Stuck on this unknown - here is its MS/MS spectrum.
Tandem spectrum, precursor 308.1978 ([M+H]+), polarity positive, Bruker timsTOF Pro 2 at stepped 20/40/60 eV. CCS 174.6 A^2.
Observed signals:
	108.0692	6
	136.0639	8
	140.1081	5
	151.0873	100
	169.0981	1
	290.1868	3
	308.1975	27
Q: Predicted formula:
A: C16H25N3O3
Q: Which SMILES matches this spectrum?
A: CC(C)c1cc(C(=O)N2CCCCC2CCC(=O)O)nn1C
